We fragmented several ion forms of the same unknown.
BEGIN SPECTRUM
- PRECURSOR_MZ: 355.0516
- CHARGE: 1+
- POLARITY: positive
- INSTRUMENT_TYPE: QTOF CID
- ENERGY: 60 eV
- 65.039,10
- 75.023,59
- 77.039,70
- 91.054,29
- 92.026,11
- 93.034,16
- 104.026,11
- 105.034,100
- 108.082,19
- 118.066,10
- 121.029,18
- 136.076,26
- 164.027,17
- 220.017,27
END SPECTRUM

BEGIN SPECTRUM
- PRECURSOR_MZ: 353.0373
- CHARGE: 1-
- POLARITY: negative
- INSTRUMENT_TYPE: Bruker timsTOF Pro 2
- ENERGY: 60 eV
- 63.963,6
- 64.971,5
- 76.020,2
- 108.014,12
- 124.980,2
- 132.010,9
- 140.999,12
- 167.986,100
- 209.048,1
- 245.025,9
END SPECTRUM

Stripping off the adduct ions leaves 354.0443 from 355.0516 as [M+H]+, 354.0446 from 353.0373 as [M-H]-.
FORMULA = C15H15ClN2O4S
FRAGMENTS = from the [M+H]+ precursor, 121.029 C7H5O2+, 105.034 C7H5O+, 93.034 C6H5O+, 77.039 C6H5+, 75.023 C6H3+
SMILES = CCNS(=O)(=O)c1cccc(C(=O)Nc2cccc(Cl)c2O)c1
